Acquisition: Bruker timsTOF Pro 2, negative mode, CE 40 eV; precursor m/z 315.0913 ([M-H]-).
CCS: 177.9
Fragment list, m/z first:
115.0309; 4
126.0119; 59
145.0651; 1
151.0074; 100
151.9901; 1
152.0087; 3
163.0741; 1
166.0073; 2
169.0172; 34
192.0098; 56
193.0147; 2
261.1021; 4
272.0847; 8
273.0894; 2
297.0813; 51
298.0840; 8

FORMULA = C17H17ClN2O2
SMILES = Cc1ccc(CCC(=O)Nc2ccc(Cl)cc2C(N)=O)cc1
